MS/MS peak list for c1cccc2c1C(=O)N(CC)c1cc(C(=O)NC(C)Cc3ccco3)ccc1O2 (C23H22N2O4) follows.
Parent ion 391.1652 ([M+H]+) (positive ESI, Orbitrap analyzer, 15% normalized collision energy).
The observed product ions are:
abundant [over 30%] at m/z 109.0645; 266.0812; 283.1078.
less abundant [5 to 30%] at m/z 309.1234; 391.1650.
low abundance [up to 5%] at m/z 81.0696.
